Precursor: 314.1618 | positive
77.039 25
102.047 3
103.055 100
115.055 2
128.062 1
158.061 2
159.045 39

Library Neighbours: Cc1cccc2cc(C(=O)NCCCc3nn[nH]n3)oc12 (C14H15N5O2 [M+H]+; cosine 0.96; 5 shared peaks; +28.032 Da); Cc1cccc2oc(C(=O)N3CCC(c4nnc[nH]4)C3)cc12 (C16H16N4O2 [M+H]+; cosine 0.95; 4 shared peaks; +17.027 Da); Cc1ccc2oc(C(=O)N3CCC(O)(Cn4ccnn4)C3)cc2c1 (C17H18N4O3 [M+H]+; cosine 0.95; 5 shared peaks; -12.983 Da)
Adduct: [M+H]+
Formula: C16H19N5O2
Precursor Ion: C16H20N5O2+
Diagnostic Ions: 77.039 = phenyl
Smiles: CCN(CC(C)c1nn[nH]n1)C(=O)c1cc2cccc(C)c2o1
Instrument: Bruker timsTOF Pro 2
Collision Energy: 60 eV
Ccs: 174.5
